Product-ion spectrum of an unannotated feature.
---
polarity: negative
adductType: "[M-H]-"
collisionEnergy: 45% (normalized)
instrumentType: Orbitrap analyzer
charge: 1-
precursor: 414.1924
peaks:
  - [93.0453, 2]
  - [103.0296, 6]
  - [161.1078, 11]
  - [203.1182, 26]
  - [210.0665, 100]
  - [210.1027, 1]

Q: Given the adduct [M-H]-, what is the neutral mass? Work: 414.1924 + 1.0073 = 415.1997 Da.
Candidates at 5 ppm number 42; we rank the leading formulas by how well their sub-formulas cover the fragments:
C19H26ClN9 -0.7 ppm, 100%
C24H25N5O2 -2.8 ppm, 100%
C15H27FN9O2P -3.0 ppm, 100%
C17H30FN7S2 +2.1 ppm, 81%
C18H29F4NO5 +3.6 ppm, 69%
Both C24H25N5O2 and C19H26ClN9 annotate the same product ions, yet the formula is C24H25N5O2 (-2.8 ppm, RDBE 15).
What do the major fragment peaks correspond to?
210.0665 C12H8N3O-, loss of C12H16N2O
203.1182 C12H15N2O-, loss of C12H9N3O
161.1078 C10H13N2-, loss of C14H11N3O2
103.0296 C6H3N2-, loss of C18H21N3O2
For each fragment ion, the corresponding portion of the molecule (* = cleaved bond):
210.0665 *C(=O)c1cccnc1NCc1ccncc1
203.1182 *Nc1ccc2c(c1)N(C(C)=O)CC2(C)C
161.1078 *Nc1ccc2c(c1)N(*)CC2(C)C
103.0296 *CNc1ncccc1*
Formula C24H25N5O2 - structure CC(=O)N1CC(C)(C)c2ccc(NC(=O)c3cccnc3NCc3ccncc3)cc21.
